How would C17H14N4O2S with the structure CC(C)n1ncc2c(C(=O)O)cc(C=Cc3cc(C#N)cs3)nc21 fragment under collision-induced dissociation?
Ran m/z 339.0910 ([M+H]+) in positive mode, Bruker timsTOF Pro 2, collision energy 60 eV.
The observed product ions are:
mz        intensity assignment
=============================
251.039   0.482     C13H7N4S+
224.033   0.421
223.027   0.553
222.025   0.354
219.067   0.420
198.025   0.562
197.020   1.000
196.022   0.998
186.038   0.407
179.061   0.579
172.022   0.517
165.047   0.409
161.018   0.390
153.054   0.359
134.007   0.337     C7H4NS+
115.055   0.381
